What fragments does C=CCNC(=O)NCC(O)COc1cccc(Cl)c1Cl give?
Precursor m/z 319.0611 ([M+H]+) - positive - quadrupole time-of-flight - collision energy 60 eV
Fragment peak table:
74.016; 9 [C6H2+] | 75.023; 23 [C6H3+] | 77.039; 6 [C6H5+] | 101.039; 21 | 102.046; 26 | 103.054; 10 | 108.984; 43 [C6H2Cl+] | 111.000; 100 [C6H4Cl+] | 131.050; 22 | 137.016; 12 [C8H6Cl+] | 138.021; 8 | 144.961; 65 [C6H3Cl2+] | 146.977; 18 [C6H5Cl2+] | 165.010; 15 [C9H6ClO+] | 172.968; 13
